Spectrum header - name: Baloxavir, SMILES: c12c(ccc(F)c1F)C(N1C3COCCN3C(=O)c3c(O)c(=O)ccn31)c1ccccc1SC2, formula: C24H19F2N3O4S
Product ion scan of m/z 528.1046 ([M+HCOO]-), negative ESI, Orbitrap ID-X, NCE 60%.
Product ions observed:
#质荷比|相对强度 [%]
109.016|10
110.024|14
123.032|6
124.003|5
135.019|5
136.003|9
150.006|6
167.045|18
177.017|100
178.038|7
179.045|41
234.051|6
